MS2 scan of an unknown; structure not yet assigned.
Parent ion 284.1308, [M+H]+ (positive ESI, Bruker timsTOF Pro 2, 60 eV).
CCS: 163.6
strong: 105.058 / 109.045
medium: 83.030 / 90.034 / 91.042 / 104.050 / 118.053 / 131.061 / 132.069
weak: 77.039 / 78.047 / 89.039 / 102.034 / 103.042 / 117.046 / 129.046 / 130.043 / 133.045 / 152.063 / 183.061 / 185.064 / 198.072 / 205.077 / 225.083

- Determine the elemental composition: C15H14FN5
- What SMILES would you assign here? Cn1nnnc1-c1cccc(NCc2cccc(F)c2)c1
- What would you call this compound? N-[(3-fluorophenyl)methyl]-3-(1-methyl-1H-1,2,3,4-tetrazol-5-yl)aniline
